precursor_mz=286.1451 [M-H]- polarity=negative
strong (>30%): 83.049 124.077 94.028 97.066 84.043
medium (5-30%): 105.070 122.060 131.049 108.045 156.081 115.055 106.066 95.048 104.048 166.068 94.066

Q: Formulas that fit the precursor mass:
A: C17H21NO3 (+0.8 ppm), C12H24F3NOS (-2.4 ppm), C11H22N5O2P (+4.4 ppm); 16 CHNOPSFCl formulas within 10 ppm
Q: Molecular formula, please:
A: C17H21NO3
Q: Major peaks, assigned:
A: 131.049 C9H7O-; 124.077 C7H10NO-; 122.060 C7H8NO-; 108.045 C6H6NO-; 105.070 C8H9-; 97.066 C6H9O-; 94.028 C5H4NO-; 83.049 C5H7O-
Q: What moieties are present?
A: carboxylic acid; amide; benzene ring; pyrrolidine
Q: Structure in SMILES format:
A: Cc1ccccc1C1CC(C)N(C(=O)C2(C(=O)O)CC2)C1
Q: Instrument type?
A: Bruker timsTOF Pro 2
Q: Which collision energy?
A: 60 eV
Q: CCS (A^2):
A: 171.7
